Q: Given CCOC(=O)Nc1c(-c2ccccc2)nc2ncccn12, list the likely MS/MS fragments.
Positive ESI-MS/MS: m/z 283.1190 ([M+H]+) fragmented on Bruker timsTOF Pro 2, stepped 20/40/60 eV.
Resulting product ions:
s (over 30%): 79.0298	182.0719	184.0875	237.0778 [C13H9N4O+]	255.0883 [C13H11N4O2+]	283.1198 [C15H15N4O2+]
m (5 to 30%): 211.0985 [C12H11N4+]
Ion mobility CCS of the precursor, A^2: 163.7
